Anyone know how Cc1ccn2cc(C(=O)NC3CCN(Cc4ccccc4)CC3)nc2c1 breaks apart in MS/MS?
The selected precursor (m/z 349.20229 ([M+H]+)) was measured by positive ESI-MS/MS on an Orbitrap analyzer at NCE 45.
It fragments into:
91.05412 100 C7H7+
158.07135 6 C9H8N3+
172.11244 4 C12H14N+
174.12791 70 C12H16N+
176.08211 3 C9H10N3O+
242.12913 3 C14H16N3O+
249.10265 6
349.20258 4 C21H25N4O+
